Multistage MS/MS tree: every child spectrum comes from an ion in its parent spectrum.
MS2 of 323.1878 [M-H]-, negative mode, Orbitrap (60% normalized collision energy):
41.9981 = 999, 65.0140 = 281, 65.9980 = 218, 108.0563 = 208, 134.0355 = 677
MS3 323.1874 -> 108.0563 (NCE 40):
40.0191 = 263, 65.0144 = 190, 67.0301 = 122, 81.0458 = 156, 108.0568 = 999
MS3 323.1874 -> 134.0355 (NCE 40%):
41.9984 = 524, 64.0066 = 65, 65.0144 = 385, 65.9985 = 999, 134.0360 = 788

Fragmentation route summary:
C19H23N4O- -(C14H17NO)-> C5H6N3-
C19H23N4O- -(C13H19N)-> C6H4N3O-
Predicted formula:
C19H24N4O
Deduced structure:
Cc1nnccc1NC(=O)N1CCC(CCc2ccccc2)CC1
